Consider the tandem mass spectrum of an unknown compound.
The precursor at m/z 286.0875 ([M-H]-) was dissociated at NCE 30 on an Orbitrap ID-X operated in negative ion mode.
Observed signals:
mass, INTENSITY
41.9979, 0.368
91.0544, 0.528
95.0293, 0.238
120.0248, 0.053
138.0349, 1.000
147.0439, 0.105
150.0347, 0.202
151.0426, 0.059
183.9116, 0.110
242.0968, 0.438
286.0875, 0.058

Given [M-H]-, one obtains M = 286.0875 + 1.0073 = 287.0948 Da.
formula_candidates=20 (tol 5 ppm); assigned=C16H14FNO3; error=-3.5 ppm; rdbe=10
Main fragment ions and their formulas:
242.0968 C15H13FNO-, loss of carbon dioxide (CO2)
147.0439 C9H7O2-, loss of C7H6FNO
120.0248 C7H3FN-, loss of C9H10O3
95.0293 C6H4F-, loss of C10H9NO3
91.0544 C7H7-, loss of C9H6FNO3
41.9979 CNO-, loss of C15H13FO2; cyanate
Annotation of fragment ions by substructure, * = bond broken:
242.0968 *C(Cc1ccccc1)NC(=O)c1ccc(F)cc1
147.0439 *C(Cc1ccccc1)C(=O)O
95.0293 *c1ccc(F)cc1
91.0544 *Cc1ccccc1
Annotation: O=C(NC(Cc1ccccc1)C(=O)O)c1ccc(F)cc1, C16H14FNO3
